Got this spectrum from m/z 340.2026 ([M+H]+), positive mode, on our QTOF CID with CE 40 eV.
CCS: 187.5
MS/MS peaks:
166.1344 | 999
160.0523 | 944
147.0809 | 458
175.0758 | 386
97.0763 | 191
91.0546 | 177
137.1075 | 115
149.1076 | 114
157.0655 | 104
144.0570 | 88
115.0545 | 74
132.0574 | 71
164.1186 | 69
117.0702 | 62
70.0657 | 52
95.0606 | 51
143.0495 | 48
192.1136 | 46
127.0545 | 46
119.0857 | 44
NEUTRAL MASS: 339.1947
PRECURSOR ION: C20H26N3O2+
FRAGMENTS: 166.1344 C9H16N3+, 160.0523 C8H6N3O+, 147.0809 C10H11O+
DIAGNOSTIC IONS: 91.0546 = benzyl/tropylium
FORMULA: C20H25N3O2
RDBE: 10
GROUPS: amide, methoxy, benzene ring, piperidine, pyrazole
SMILES: COc1ccccc1C1CC1C(=O)N1CCCC(c2cc(C)[nH]n2)C1
NAME: 1-[2-(2-methoxyphenyl)cyclopropanecarbonyl]-3-(5-methyl-1H-pyrazol-3-yl)piperidine
